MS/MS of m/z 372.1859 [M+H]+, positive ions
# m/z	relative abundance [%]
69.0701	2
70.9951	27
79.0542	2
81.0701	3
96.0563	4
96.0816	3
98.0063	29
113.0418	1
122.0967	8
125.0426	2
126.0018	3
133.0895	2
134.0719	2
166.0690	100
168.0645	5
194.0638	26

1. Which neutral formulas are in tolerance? C19H25N5OS (+1.7 ppm), C21H26ClN3O (+5.9 ppm), C20H26N3O2P (+6.4 ppm); 56 CHNOPSFCl formulas within 10 ppm
2. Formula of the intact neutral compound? C19H25N5OS
3. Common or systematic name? N-[1-(2-cyclopentyl-4-methyl-1,3-thiazole-5-carbonyl)piperidin-4-yl]pyridazin-3-amine
4. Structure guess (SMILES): C1(c2nc(C)c(C(=O)N3CCC(Nc4cccnn4)CC3)s2)CCCC1
5. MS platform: Bruker timsTOF Pro 2
6. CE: 60 eV
7. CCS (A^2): 192.6
